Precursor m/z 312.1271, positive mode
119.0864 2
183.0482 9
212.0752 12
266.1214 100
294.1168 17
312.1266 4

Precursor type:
[M+H]+
Formula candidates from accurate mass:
C12H22FNO5S (-1.4 ppm), C8H18F5N5S (-1.6 ppm), C15H21NO4S (+2.2 ppm), C7H17F4N5O4 (-5.9 ppm); 34 CHNOPSFCl formulas within 10 ppm
Best-fit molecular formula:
C15H21NO4S
From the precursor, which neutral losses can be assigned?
H2O (water) to 294.1168; CH2O2 (formic acid (or H2O + CO)) to 266.1214
Anyone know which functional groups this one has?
carboxylic acid, sulfonamide, benzene ring, piperidine
Structure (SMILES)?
CC(C)c1ccc(S(=O)(=O)N2CCCC(C(=O)O)C2)cc1
Instrument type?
Bruker timsTOF Pro 2
Collision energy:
20 eV
Collision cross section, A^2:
169.4
